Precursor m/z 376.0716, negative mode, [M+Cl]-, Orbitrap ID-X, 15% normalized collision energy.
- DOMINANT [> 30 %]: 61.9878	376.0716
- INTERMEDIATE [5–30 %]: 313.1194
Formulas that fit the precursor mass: C12H18F3N3O3S (+0.3 ppm), C10H21ClN5O4P (+0.7 ppm), C18H11N7O (-0.9 ppm), C16H20ClNO5 (-2.4 ppm), C11H17F2N3O7 (-3.7 ppm); 36 CHNOPSFCl formulas within 5 ppm
Molecular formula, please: C12H18F3N3O3S
Precursor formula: C12H18ClF3N3O3S-
Groups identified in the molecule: alcohol, sulfonamide, pyrazole, trifluoromethyl
Assigned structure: Cc1c(S(=O)(=O)N2CCCC(O)(C(F)(F)F)CC2)cnn1C
